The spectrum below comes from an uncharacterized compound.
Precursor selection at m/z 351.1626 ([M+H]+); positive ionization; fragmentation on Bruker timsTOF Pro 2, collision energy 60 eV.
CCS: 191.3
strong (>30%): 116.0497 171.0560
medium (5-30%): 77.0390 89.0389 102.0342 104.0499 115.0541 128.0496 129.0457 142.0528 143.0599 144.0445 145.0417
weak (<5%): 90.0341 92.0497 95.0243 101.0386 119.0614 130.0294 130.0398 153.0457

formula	C20H19FN4O
smiles	O=C(c1cnn(-c2ccccc2)c1)N1CCN(c2ccc(F)cc2)CC1
name	1-(4-fluorophenyl)-4-(1-phenyl-1H-pyrazole-4-carbonyl)piperazine
